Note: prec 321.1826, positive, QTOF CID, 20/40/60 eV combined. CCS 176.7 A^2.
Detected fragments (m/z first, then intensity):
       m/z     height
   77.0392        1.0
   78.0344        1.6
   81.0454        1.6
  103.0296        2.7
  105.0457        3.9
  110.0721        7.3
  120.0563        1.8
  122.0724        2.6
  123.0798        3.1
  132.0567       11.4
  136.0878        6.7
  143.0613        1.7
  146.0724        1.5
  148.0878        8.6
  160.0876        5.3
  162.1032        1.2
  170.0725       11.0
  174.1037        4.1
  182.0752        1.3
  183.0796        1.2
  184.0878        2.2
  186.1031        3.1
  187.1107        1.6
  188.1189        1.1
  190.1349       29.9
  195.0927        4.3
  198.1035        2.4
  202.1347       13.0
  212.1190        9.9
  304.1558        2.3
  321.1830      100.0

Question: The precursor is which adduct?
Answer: [M+H]+
Question: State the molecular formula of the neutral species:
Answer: C18H20N6
Question: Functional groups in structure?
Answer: aniline nitrogen; nitrile; pyridine; pyrrolidine
Question: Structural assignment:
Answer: N#Cc1cccnc1N1CC(c2nc(C3CC3)n[nH]2)C(C2CC2)C1
Question: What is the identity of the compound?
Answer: 2-[(3R,4R)-3-cyclopropyl-4-(3-cyclopropyl-1H-1,2,4-triazol-5-yl)pyrrolidin-1-yl]pyridine-3-carbonitrile
